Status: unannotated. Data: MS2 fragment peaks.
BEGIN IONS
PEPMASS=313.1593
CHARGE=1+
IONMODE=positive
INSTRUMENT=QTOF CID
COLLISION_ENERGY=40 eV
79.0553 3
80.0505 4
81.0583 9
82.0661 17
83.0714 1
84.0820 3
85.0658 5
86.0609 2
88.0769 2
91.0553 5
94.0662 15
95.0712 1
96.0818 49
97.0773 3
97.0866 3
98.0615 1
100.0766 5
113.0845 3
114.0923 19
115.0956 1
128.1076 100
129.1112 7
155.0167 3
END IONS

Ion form [M+H]+; neutral M computed as 313.1593 - 1.0073 = 312.1520.
formula_candidates=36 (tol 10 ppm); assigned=C15H24N2O3S; error=+4.0 ppm; rdbe=5
Assign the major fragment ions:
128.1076 C7H14NO+, loss of C8H11NO2S
114.0923 C6H12NO+, loss of C9H13NO2S
100.0766 C5H10NO+, loss of C10H15NO2S
96.0818 C6H10N+, loss of C9H15NO3S
94.0662 C6H8N+, loss of C9H17NO3S
91.0553 C7H7+, loss of C8H18N2O3S
85.0658 C5H9O+, loss of C10H16N2O2S
82.0661 C5H8N+, loss of C10H17NO3S
81.0583 C5H7N+, loss of C10H18NO3S
Confirmed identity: N-{[(2S,4S)-4-methoxy-1-methylpyrrolidin-2-yl]methyl}-N,3-dimethylbenzene-1-sulfonamide, C15H24N2O3S, O(C)C1CC(CN(C)S(=O)(=O)c2cccc(C)c2)N(C)C1
